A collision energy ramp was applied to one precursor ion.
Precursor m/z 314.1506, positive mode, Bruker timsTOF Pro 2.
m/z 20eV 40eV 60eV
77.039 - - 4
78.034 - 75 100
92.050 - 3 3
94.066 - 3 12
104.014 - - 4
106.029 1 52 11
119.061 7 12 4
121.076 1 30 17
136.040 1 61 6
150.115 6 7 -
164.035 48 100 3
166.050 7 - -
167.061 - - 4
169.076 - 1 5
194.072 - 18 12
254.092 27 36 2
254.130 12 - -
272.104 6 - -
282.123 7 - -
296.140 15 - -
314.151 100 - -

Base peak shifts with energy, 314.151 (C17H20N3O3+) first, then 78.034 (C5H4N+) at the top of the ramp.
{"adduct": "[M+H]+", "fragments": "296.140 C17H18N3O2+; 254.130 C15H16N3O+; 254.092 C14H12N3O2+; 194.072 C12H8N3+; 164.035 C8H6NO3+; 136.040 C7H6NO2+; 121.076 C7H9N2+; 119.061 C7H7N2+", "formula": "C17H19N3O3", "smiles": "CCCNc1ccccc1NC(=O)c1ccc(C(=O)OC)nc1"}
